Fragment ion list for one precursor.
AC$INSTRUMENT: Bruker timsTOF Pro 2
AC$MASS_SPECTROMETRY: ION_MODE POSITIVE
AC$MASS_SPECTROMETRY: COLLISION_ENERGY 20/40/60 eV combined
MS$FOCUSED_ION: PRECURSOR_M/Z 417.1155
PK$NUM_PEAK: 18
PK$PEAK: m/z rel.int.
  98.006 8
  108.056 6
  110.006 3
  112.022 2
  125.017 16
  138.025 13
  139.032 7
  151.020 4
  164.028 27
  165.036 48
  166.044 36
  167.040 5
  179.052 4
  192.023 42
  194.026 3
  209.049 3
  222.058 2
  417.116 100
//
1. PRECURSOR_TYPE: [M+H]+
2. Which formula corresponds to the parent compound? C20H21ClN4O2S
3. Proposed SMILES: Cn1cc(-c2ncc(C(=O)NCC3(c4cccc(Cl)c4)CCOCC3)s2)cn1
